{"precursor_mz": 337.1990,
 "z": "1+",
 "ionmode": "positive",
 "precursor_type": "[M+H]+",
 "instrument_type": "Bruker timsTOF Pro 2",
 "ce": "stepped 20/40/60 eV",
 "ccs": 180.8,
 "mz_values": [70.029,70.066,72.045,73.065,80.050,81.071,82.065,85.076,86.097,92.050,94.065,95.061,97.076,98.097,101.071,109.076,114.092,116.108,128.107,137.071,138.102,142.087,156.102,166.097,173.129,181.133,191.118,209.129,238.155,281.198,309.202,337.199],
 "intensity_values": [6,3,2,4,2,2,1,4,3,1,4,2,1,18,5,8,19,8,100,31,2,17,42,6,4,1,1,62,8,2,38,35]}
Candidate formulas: C20H29FOS (-1.8 ppm), C15H24N6O3 (+2.2 ppm), C13H29N4O4P (-2.7 ppm), C17H30F2O2S (-5.2 ppm), C10H24F4N6O2 (+6.1 ppm); 29 CHNOPSFCl formulas within 10 ppm. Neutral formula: C15H24N6O3. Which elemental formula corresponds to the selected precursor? C15H25N6O3+. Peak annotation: 309.202 C14H25N6O2+, 156.102 C8H14NO2+, 128.107 C7H14NO+. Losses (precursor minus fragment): CO (carbon monoxide) to 309.202. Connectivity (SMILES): CC1(C)CN(C(=O)Cn2cc(CN3CCNC(=O)C3)nn2)CCO1. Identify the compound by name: 4-({1-[2-(2,2-dimethylmorpholin-4-yl)-2-oxoethyl]-1H-1,2,3-triazol-4-yl}methyl)piperazin-2-one.
